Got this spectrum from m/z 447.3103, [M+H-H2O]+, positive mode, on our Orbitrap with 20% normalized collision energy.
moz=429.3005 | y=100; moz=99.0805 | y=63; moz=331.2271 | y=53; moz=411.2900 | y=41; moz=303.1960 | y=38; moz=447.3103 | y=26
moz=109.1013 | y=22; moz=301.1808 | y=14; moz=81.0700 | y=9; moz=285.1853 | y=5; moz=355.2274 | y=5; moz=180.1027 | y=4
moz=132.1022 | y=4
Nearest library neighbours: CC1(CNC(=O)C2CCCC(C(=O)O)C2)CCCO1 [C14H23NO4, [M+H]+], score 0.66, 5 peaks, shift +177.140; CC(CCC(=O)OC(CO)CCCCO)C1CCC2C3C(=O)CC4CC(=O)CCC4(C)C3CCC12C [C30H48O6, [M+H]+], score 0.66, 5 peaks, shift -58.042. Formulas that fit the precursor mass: C27H44O6 (-0.4 ppm), C23H40F4N4O (-0.5 ppm), C21H45FN6S2 (+1.0 ppm), C22H45ClN4O4 (+1.4 ppm), C28H40N4O2 (-3.3 ppm); 28 CHNOPSFCl formulas within 5 ppm. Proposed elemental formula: C27H44O6. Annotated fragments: 429.3005 C27H41O4+; 411.2900 C27H39O3+; 331.2271 C21H31O3+; 303.1960 C19H27O3+; 301.1808 C19H25O3+; 109.1013 C8H13+; 99.0805 C6H11O+; 81.0700 C6H9+. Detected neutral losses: H2O (water) to 429.3005; H4O2 (two waters) to 411.2900. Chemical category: Steroids and steroid derivatives / Bile acids, alcohols and derivatives. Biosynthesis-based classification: Terpenoids > Steroids. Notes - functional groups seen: ketone, alcohol, steroid-type tetracycle. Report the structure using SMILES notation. CC(C(O)CCC(C)(C)O)C1CCC2(O)C3=CC(=O)C4CC(O)C(O)CC4(C)C3CCC12C.
